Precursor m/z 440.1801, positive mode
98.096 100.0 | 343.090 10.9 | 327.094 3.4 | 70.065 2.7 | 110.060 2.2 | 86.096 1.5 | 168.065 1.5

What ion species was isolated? [M+H]+
Exact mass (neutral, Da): 439.1719
Candidate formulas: C23H28ClF2NO3 (+0.6 ppm), C18H26ClN7O4 (-1.5 ppm), C21H24F3N3O4 (+2.1 ppm), C19H35ClNO4PS (+3.5 ppm), C23H31ClFNO2S (-4.5 ppm); 85 CHNOPSFCl formulas within 5 ppm
From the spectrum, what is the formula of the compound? C21H24F3N3O4
Ion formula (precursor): C21H25F3N3O4+
Which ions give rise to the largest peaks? 343.090 C15H14F3N2O4+, 98.096 C6H12N+
Deduced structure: COc1cn(CC(=O)Nc2ccc(OC(F)(F)F)cc2)c(CN2CCCCC2)cc1=O
MS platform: Orbitrap ID-X
Energy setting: 45% (normalized)
